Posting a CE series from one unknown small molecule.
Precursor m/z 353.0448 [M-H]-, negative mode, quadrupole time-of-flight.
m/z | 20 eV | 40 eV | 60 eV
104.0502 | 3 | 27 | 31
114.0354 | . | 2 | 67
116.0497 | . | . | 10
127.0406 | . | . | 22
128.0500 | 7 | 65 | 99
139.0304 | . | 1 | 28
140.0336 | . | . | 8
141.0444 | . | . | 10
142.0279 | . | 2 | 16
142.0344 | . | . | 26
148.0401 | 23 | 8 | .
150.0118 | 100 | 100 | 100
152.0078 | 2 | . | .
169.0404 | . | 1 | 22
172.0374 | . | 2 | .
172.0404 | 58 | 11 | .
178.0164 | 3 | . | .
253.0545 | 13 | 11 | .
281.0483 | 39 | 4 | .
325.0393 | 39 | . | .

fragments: 148.0401 C8H6NO2-, 116.0497 C8H6N-, 114.0354 C8H4N-, 104.0502 C7H6N-
formula: C17H11ClN4O3
smiles: O=C(Nc1ccc2c(c1)C(=O)OC2)c1cn(-c2cccc(Cl)c2)nn1
name: 1-(3-chlorophenyl)-N-(3-oxo-1,3-dihydro-2-benzofuran-5-yl)-1H-1,2,3-triazole-4-carboxamide
